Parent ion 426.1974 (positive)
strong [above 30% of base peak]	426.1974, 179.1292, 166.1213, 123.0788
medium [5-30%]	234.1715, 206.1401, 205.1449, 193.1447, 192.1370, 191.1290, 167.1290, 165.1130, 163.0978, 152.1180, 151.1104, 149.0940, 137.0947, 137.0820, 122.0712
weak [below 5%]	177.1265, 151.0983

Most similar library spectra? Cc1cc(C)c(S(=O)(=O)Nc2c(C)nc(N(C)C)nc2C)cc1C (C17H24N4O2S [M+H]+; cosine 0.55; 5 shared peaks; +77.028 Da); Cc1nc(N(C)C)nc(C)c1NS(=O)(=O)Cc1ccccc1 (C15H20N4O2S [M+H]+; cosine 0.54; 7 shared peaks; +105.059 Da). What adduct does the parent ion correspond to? [M+H]+. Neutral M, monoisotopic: 425.1885. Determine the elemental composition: C22H27N5O2S. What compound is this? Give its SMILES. CCN(CC)c1ccc(N2CCN(S(=O)(=O)c3ccc4ccccc4c3)CC2)nn1. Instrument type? Orbitrap ID-X. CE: 45% (normalized).
